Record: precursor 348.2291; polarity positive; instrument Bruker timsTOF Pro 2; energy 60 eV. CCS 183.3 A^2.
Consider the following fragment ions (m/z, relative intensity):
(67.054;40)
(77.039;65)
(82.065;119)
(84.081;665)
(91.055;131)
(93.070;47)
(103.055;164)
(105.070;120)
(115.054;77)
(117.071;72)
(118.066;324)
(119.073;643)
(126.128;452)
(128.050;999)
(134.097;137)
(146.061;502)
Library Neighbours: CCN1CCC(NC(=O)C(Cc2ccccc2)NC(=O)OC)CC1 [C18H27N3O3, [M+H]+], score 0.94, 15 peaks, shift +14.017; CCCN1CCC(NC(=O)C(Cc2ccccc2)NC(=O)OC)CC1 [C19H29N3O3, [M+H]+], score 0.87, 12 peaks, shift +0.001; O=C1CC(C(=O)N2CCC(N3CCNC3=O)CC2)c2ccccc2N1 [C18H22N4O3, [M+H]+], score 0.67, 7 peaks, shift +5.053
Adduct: [M+H]+
Candidate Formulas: C12H29N9OS (+0.7 ppm), C19H29N3O3 (+2.7 ppm), C14H30ClN7O (+5.1 ppm), C16H31ClFN5 (-9.7 ppm); 20 CHNOPSFCl formulas within 10 ppm
Formula: C19H29N3O3
Fragments: 146.061 C9H8NO+; 128.050 C9H6N+; 126.128 C8H16N+; 119.073 C8H9N+; 84.081 C5H10N+
Diagnostic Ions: 91.055 = benzyl/tropylium; 84.081 = tetrahydropyridinium (piperidine type)
Groups: amide; methoxy; tertiary amine; carbamate; benzene ring; piperidine
Smiles: C(=O)(NC(Cc1ccccc1)C(=O)NC1CCN(C(C)C)CC1)OC
